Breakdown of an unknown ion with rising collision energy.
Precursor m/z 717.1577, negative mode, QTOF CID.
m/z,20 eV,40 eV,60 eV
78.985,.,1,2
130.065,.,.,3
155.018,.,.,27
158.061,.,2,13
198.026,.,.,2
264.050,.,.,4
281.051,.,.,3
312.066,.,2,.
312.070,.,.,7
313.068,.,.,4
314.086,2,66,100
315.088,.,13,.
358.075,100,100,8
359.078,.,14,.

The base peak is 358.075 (C18H16NO5S-) when the collision energy is low and 314.086 (C17H16NO3S-) when it is high.
Ionized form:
[2M-H]-
List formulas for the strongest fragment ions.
358.075 C18H16NO5S-; 314.086 C17H16NO3S-; 158.061 C10H8NO-; 155.018 C7H7O2S-
Give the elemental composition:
C18H17NO5S
Tentative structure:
CS(=O)(=O)c1cccc(C(=O)N2Cc3ccccc3CC2C(=O)O)c1
Annotated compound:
2-(3-methanesulfonylbenzoyl)-1,2,3,4-tetrahydroisoquinoline-3-carboxylic acid
